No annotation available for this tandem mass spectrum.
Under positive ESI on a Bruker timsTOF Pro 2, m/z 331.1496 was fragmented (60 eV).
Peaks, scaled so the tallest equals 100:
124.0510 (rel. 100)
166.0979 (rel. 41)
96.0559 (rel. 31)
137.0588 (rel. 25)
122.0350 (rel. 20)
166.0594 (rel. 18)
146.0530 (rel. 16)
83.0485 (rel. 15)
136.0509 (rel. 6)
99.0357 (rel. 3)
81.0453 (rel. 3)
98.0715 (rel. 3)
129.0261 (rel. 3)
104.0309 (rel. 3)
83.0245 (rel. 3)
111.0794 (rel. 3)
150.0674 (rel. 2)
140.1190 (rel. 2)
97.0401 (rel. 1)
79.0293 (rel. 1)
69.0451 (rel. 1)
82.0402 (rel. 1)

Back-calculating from [M+H]+, 331.1496 - 1.0073 yields a neutral mass of 330.1423 Da.
Taking C13H17F3N6O from the 56 candidates at 10 ppm (+2.2 ppm error, RDBE 7).
Subformula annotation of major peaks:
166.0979 C8H12N3O+, loss of C5H6F3N3
166.0594 C5H7F3N3+, loss of C8H11N3O
146.0530 C5H6F2N3+, loss of C8H12FN3O
136.0509 C6H6N3O+, loss of C7H12F3N3
124.0510 C5H6N3O+, loss of C8H12F3N3
122.0350 C5H4N3O+, loss of C8H14F3N3
96.0559 C4H6N3+, loss of C9H12F3N3O
Cleaved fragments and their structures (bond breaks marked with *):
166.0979 *C(=O)Nc1cc(CCC)nn1C
166.0594 *Nc1ccn(CC(F)(F)F)n1
136.0509 *Cc1cc(NC(*)=O)n(C)n1
The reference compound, c1(CCC)cc(NC(=O)Nc2ccn(CC(F)(F)F)n2)n(C)n1, has the formula C13H17F3N6O.
